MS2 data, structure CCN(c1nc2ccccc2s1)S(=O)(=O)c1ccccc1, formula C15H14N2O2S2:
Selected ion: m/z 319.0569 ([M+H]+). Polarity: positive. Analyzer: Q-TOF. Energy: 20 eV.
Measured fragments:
m/z 150.0253 [0.50]; 152.0221 [0.03]; 178.0566 [0.81]; 180.0535 [0.05]; 319.0580 [1.00].
Ion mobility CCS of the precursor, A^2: 167.7
